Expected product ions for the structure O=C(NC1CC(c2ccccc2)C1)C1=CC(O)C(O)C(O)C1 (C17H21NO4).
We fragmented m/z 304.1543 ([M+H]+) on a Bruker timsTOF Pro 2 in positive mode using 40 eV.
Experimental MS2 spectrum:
| m/z (Th) | Relative intensity | label |
| ----- | ----- | ----- |
| 91.054 | 100 | C7H7+ |
| 93.033 | 3 | C6H5O+ |
| 103.055 | 4 | C8H7+ |
| 111.044 | 2 | C6H7O2+ |
| 115.055 | 9 | C9H7+ |
| 116.062 | 20 | C9H8+ |
| 129.070 | 20 | C10H9+ |
| 131.086 | 82 | C10H11+ |
Collision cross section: 183.0
